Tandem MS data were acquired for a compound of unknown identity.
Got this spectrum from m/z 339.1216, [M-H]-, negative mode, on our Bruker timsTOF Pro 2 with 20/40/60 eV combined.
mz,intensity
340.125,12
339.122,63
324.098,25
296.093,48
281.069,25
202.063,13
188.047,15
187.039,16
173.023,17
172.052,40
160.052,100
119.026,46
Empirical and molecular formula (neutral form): C16H16N6O3. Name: 2-methoxy-N-[4-methoxy-3-(5-methyl-1H-1,2,3,4-tetrazol-1-yl)phenyl]pyridine-3-carboxamide. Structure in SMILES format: COc1ccc(NC(=O)c2cccnc2OC)cc1-n1nnnc1C.
